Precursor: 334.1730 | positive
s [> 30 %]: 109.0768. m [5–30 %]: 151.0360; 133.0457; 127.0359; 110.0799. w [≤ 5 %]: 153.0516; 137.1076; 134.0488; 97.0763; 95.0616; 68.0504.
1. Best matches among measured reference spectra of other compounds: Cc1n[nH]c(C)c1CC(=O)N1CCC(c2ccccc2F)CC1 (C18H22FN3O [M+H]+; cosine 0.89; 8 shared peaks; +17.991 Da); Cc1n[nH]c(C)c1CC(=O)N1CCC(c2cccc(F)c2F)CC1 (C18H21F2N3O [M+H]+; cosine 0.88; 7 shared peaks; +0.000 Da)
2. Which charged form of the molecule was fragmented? [M+H]+
3. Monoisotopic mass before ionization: 333.1653
4. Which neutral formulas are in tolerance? C18H21F2N3O (+1.4 ppm), C8H19F4N9O (+2.6 ppm), C10H25F2N5O3S (+3.3 ppm), C18H24FN3S (-5.3 ppm), C15H25F2N3OS (-8.8 ppm); 33 CHNOPSFCl formulas within 10 ppm
5. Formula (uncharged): C18H21F2N3O
6. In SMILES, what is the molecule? Cc1n[nH]c(C)c1CC(C)C(=O)NC1CC1c1ccc(F)cc1F
7. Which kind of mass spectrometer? Bruker timsTOF Pro 2
8. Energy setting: 60 eV
9. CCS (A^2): 182.6
